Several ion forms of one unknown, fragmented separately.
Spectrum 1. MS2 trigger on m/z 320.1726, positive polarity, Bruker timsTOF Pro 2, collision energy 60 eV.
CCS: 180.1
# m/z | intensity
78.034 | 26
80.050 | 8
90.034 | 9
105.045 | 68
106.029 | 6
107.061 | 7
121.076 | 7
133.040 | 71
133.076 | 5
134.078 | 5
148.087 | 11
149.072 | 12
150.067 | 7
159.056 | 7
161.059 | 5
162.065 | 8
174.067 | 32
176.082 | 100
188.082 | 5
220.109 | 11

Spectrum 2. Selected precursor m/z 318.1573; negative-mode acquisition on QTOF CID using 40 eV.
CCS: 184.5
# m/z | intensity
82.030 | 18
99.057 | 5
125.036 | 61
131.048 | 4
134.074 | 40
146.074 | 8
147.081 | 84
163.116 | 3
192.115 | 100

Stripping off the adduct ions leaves 319.1653 from 320.1726 as [M+H]+, 319.1646 from 318.1573 as [M-H]-.
FORMULA: C15H21N5O3
FRAGMENTS: from the [M+H]+ precursor, 176.082 C9H10N3O+, 174.067 C9H8N3O+, 149.072 C8H9N2O+, 133.040 C7H5N2O+, 105.045 C6H5N2+
SMILES: Cc1nc(N2CCOCC2)ccc1NC(=O)NC1(C(N)=O)CC1
